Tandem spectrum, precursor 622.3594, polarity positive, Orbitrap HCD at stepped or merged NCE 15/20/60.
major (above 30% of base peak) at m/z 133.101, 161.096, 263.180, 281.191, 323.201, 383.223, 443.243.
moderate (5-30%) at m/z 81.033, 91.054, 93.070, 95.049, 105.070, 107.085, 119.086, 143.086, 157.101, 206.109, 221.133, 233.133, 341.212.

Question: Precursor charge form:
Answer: [M+NH4]+
Question: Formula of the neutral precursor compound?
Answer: C33H48O10
Question: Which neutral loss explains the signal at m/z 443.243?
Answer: C7H17NO4
Question: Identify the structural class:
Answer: Lipids and lipid-like molecules > Prenol lipids > Diterpenoids
Question: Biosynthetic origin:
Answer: Terpenoids > Diterpenoids > Taxane diterpenoids
Question: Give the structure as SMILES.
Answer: O=C(OC1CC(C)=C2C(OC(C)=O)C(OC(C)=O)C3(C)CCC(OC(C)=O)C(=C)C3C(OC(C)=O)C1C2(C)C)C(C)CC
